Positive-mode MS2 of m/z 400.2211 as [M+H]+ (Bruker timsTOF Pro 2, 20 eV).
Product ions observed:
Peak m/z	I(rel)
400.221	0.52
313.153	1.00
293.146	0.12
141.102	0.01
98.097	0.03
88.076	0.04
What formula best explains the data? C20H28F3N3O2
Fragment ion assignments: 313.153 C16H20F3N2O+; 293.146 C16H19F2N2O+; 88.076 C4H10NO+
Which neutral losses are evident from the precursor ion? C4H9NO (morpholine) to 313.153
Rings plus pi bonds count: 7
Identify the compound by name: 4-methyl-4-(morpholin-4-yl)-N-{1-[2-(trifluoromethyl)phenyl]ethyl}piperidine-1-carboxamide
Report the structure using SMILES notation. CC(NC(=O)N1CCC(C)(N2CCOCC2)CC1)c1ccccc1C(F)(F)F
